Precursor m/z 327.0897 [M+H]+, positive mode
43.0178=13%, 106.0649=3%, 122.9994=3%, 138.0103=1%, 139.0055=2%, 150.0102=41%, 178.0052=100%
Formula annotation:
C18H15ClN2O2
Precursor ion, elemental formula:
C18H16ClN2O2+
Exercise: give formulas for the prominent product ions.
178.0052 C9H5ClNO+; 150.0102 C8H5ClN+; 43.0178 C2H3O+
Rings/DBs:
12
Top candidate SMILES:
Cc1onc(-c2ccccc2Cl)c1C(=O)N(C)c1ccccc1
Instrument:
Orbitrap ID-X
Collision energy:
NCE 60%
